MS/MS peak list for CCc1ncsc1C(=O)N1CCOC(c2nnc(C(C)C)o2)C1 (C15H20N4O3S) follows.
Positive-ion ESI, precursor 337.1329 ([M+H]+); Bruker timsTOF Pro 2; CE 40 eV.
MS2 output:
[85.0106, 11], [112.0219, 9], [140.0172, 100], [142.0134, 5], [225.0699, 6]
Ion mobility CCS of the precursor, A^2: 178.4
